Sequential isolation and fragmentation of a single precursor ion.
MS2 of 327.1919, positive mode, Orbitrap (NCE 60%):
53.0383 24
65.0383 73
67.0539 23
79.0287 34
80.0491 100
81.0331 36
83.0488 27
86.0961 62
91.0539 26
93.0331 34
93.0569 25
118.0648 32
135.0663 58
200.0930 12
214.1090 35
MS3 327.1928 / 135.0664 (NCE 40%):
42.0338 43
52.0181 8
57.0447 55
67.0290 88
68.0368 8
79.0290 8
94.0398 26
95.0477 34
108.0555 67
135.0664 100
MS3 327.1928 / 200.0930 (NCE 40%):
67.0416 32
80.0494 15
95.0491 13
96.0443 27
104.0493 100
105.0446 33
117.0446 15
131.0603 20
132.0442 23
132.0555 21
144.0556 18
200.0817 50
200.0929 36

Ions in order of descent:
C17H23N6O+, minus C11H16N2O gives C6H7N4+
C17H23N6O+, minus C7H13NO gives C10H10N5+
Q: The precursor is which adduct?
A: [M+H]+
Q: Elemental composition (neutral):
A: C17H22N6O
Q: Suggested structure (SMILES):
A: n1nc2ccc(NCC(c3ccco3)N3CCCCC3)nn2c1C
